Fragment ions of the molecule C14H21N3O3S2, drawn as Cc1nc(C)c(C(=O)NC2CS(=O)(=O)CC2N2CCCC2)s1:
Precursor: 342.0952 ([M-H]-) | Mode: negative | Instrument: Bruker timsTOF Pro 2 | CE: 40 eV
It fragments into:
#,mz,RelativeIntensity,ion
1,63.962,5,O2S-
2,70.996,79,C3H3S-
3,78.986,4,CH3O2S-
4,112.023,100,C5H6NS-
5,160.044,6,C6H10NO2S-
6,165.102,13,C9H13N2O-
7,181.045,19,C8H9N2OS-
CCS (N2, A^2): 181.2
